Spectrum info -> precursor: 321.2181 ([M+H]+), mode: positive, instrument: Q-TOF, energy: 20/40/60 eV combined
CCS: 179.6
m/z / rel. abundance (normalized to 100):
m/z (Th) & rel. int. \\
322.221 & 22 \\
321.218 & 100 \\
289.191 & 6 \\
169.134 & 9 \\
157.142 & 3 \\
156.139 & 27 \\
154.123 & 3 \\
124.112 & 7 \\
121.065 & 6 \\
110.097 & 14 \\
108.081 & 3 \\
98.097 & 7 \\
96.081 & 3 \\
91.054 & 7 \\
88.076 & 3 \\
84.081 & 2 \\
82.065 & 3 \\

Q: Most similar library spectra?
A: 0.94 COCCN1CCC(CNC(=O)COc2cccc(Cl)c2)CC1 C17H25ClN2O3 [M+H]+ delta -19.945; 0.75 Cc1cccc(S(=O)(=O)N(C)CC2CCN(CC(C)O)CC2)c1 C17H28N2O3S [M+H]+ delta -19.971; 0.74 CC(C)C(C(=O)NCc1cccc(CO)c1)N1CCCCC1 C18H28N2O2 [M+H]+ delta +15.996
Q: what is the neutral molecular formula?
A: C18H28N2O3
Q: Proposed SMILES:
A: C1CN(CCOC)CCC1CNC(=O)COc1cccc(C)c1
